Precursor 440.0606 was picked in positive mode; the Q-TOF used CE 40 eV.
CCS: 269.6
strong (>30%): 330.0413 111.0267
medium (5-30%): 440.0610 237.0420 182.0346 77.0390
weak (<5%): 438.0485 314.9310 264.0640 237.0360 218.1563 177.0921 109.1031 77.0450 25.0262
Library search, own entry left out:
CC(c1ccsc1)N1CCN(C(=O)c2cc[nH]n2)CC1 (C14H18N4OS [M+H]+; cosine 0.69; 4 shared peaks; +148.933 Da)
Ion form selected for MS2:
[M+Na]+
So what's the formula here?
C20H19NO5S2
Fragment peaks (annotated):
111.0267 C6H7S+, 77.0390 C6H5+
Notable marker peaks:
77.0390 = phenyl
Proposed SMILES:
Cc1ccsc1CN(C(=O)c1cc2ccccc2oc1=O)C1CCS(=O)(=O)C1
